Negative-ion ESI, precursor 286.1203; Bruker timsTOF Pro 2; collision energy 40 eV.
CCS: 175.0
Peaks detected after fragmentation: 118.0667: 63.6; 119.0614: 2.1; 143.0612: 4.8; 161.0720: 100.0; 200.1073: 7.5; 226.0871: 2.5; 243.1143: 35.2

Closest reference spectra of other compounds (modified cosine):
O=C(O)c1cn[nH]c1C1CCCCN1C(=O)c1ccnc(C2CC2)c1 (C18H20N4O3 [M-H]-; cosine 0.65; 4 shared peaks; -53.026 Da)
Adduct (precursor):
[M-H]-
Which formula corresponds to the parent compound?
C15H17N3O3
Peak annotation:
243.1143 C14H15N2O2-, 161.0720 C9H9N2O-, 118.0667 C8H8N-
Report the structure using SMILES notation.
CC1CC1C(=O)Nc1ccc(C2CC(=O)NC(=O)N2)cc1
